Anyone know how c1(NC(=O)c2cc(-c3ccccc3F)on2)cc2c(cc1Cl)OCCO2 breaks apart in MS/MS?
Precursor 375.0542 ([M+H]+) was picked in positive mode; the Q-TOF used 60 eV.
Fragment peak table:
94.029 : 15
95.030 : 25 (C6H4F+)
107.030 : 22
123.025 : 100
128.998 : 21
134.041 : 37 (C8H5FN+)
190.030 : 15 (C10H5FNO2+)
CCS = 184.1
